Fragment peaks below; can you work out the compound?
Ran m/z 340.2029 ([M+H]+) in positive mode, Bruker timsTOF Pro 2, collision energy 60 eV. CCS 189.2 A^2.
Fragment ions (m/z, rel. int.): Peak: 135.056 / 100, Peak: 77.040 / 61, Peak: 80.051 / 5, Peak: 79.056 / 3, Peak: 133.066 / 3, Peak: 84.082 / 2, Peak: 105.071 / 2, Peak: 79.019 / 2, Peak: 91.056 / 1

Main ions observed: 135.056 C7H7N2O+; 80.051 C5H6N+; 77.040 C6H5+. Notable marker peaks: 84.082 = tetrahydropyridinium (piperidine type); 77.040 = phenyl. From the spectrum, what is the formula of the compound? C20H25N3O2. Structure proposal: c1ccc(C2CCN(C(=O)c3cc(C4CC4)[nH]n3)CC2)c(OCC)c1.
